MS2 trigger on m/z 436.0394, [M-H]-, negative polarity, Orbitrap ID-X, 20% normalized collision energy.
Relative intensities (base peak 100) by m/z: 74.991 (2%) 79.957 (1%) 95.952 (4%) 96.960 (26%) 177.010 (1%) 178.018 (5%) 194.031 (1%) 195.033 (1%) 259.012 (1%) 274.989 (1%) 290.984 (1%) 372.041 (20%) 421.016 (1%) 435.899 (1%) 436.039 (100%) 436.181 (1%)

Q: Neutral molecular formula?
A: C12H23NO10S3
Q: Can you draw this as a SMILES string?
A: C[S+]([O-])CCCCC(=NOS(=O)(=O)O)SC1OC(CO)C(O)C(O)C1O
Q: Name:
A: Glucoraphanin
